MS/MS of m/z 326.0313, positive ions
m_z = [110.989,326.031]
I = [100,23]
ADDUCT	[M+H]+
FORMULA	C14H12FNO3S2
FRAGMENTS	110.989 C5H3OS+
GROUPS	amide, sulfone, benzene ring, thiophene, aryl fluoride
SMILES	O=C(c1ccsc1)N1CC(S(=O)(=O)c2ccc(F)cc2)C1
INSTRUMENT	Orbitrap ID-X
COLLISION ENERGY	20% (normalized)
